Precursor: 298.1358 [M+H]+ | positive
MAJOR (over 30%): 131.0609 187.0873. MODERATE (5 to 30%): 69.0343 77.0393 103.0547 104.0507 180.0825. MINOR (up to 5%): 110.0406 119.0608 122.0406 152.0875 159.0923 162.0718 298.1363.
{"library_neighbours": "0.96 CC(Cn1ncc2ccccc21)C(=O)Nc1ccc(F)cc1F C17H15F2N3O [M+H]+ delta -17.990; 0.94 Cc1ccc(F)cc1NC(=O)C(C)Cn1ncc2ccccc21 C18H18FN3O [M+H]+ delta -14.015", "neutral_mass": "297.1277", "formula": "C17H16FN3O", "precursor_ion": "C17H17FN3O+", "fragments": "187.0873 C11H11N2O+, 180.0825 C10H11FNO+, 152.0875 C9H11FN+, 131.0609 C8H7N2+, 69.0343 C4H5O+", "smiles": "CC(Cn1ncc2ccccc21)C(=O)Nc1ccccc1F", "instrument": "Bruker timsTOF Pro 2", "collision_energy": "20/40/60 eV combined", "ccs": "169.9"}
